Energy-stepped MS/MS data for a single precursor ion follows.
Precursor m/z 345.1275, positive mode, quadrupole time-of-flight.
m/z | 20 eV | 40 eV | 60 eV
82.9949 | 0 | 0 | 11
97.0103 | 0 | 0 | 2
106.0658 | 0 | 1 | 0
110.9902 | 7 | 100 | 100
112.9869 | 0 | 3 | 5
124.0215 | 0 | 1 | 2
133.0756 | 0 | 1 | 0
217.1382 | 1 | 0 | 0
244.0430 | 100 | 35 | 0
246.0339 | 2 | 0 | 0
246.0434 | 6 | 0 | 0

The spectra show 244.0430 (C13H10NO2S+) as the strongest signal at low energy, with 110.9902 (C5H3OS+) taking its place at high energy.
How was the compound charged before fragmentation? [M+H]+
What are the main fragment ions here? 244.0430 C13H10NO2S+; 110.9902 C5H3OS+; 82.9949 C4H3S+
Identify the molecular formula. C18H20N2O3S
SMILES: CN(C(=O)c1cccs1)c1ccccc1C(=O)NC1CCOCC1
So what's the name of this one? N-methyl-N-{2-[(oxan-4-yl)carbamoyl]phenyl}thiophene-2-carboxamide
